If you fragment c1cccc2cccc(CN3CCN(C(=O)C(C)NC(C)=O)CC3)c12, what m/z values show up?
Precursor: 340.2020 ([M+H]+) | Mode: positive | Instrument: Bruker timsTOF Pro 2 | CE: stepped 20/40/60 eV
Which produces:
strong (>30%): 141.0703 [C11H9+]
medium (5-30%): 115.0545 227.1547 [C15H19N2+] 340.2026 [C20H26N3O2+]
CCS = 178.5
